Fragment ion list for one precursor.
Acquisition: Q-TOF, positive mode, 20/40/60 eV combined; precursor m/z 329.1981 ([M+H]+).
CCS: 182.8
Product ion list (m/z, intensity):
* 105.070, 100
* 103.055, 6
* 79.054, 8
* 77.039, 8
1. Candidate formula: C18H24N4O2
2. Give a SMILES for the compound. CCCN(Cc1ccc(C)cc1)C(=O)NCc1nc(C2CC2)no1
